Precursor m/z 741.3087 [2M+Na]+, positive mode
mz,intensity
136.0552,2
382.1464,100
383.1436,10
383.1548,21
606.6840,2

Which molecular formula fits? C17H21N5O4. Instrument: Bruker timsTOF Pro 2. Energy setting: 20 eV. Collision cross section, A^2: 258.6.
